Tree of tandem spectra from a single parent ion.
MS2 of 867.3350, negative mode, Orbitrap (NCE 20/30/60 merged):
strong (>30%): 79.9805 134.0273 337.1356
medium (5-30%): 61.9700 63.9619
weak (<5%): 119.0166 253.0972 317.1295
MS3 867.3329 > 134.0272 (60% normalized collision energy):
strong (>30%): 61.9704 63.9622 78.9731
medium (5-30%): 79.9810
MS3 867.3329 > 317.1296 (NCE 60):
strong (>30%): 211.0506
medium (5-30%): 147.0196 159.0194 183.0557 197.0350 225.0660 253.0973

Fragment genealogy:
C40H51F4N6O9S- -(C36H43F4N5O7)-> C4H8NO2S-
Adduct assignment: [M-H]-. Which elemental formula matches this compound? C40H52F4N6O9S. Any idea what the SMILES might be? FC1(F)CCCCC2CC2OC(=O)NC(C(C)(C)C)C(=O)N2CC(Oc3nc4cc(OC)ccc4nc31)C(CC)C2C(=O)NC1(C(=O)NS(=O)(=O)C2(C)CC2)CC1C(F)F. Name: Voxilaprevir.
